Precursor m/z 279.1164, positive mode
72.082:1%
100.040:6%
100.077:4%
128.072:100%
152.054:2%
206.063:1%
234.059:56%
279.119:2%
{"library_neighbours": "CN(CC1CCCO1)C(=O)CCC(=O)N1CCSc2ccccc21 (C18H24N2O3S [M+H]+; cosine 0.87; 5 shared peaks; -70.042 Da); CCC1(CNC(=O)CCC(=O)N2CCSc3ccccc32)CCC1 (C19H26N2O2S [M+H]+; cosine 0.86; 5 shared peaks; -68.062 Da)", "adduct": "[M+H]+", "neutral_mass": "278.1089", "candidate_formulas": "C14H18N2O2S (+0.8 ppm), C7H18N8S2 (-1.7 ppm), C11H19FN2O3S (-3.3 ppm); 28 CHNOPSFCl formulas within 10 ppm", "formula": "C14H18N2O2S", "fragments": "234.059 C12H12NO2S+, 128.072 C6H10NO2+, 100.040 C4H6NO2+", "smiles": "CCNC(=O)CCC(=O)N1CCSc2ccccc21", "instrument": "Bruker timsTOF Pro 2", "collision_energy": "20 eV", "ccs": "245.5"}
